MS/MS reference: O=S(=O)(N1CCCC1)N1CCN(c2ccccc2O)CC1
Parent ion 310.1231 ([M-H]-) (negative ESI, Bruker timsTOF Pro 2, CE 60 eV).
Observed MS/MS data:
Strong: 78.974 [HNO2S-], 93.035 [C6H5O-], 108.046 [C6H6NO-], 118.029 [C7H4NO-], 120.045 [C7H6NO-], 149.039 [C4H9N2O2S-] | Medium: 63.963 [O2S-], 77.965 [NO2S-], 79.982 [H2NO2S-], 107.038 [C6H5NO-], 123.999 [C4H2N3S-], 132.045 [C8H6NO-], 134.060 [C8H8NO-] | Weak: 64.972, 90.035 [C6H4N-]
